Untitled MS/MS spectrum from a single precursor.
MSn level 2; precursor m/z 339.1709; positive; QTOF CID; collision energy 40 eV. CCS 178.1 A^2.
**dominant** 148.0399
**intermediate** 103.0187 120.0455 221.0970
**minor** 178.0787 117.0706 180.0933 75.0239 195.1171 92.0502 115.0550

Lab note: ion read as [M+H]+, so M = 339.1709 - 1.0073 = 338.1636 Da.
We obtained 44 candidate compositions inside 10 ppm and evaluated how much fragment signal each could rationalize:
C13H22N8OS -0.3 ppm, 96%
C20H22N2O3 +1.7 ppm, 100%
C14H23N6O2P +4.8 ppm, 100%
C13H19FN8O2 +6.3 ppm, 100%
C17H26N2O3S -8.3 ppm, 98%
Tie-break: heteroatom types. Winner C20H22N2O3 (+1.7 ppm, RDBE 11); runner-up C14H23N6O2P needs more element kinds.
How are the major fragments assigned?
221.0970 C16H13O+, loss of C4H10N2O2
148.0399 C8H6NO2+, loss of C12H17NO
120.0455 C7H6NO+, loss of C13H17NO2
103.0187 C7H3O+, loss of C13H20N2O2
These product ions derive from O=C(c1ccc(C(N)=O)cc1)N1CC(c2ccccc2C)OCC1C, molecular formula C20H22N2O3.
